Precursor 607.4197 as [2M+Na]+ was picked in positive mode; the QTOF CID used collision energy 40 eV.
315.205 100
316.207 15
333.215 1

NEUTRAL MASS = 292.2151
FORMULA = C17H28N2O2
PRECURSOR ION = C34H56N4NaO4+
